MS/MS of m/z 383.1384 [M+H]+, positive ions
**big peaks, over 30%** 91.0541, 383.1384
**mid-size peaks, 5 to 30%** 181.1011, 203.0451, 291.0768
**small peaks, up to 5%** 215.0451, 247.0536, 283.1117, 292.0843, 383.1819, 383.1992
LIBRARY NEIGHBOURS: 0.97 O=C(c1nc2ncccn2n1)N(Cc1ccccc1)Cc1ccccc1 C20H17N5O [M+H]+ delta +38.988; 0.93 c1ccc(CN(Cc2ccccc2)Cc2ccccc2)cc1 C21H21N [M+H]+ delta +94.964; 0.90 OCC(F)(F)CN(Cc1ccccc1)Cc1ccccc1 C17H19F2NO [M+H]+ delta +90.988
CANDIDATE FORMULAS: C16H22N4O5S (+0.1 ppm), C24H18N2O3 (-1.6 ppm), C17H23N2O6P (+4.6 ppm); 67 CHNOPSFCl formulas within 5 ppm
FORMULA: C24H18N2O3
FRAGMENTS: 291.0768 C17H11N2O3+; 203.0451 C10H7N2O3+; 91.0541 C7H7+
GROUPS: nitrile; benzene ring; pyridine
SMILES: c1cccc(COc2cc3[nH]cc(C#N)c(=O)c3cc2OCc2ccccc2)c1
NAME: 6,7-bis(benzyloxy)-4-oxo-1,4-dihydroquinoline-3-carbonitrile
INSTRUMENT: Orbitrap ID-X
COLLISION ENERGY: NCE 20
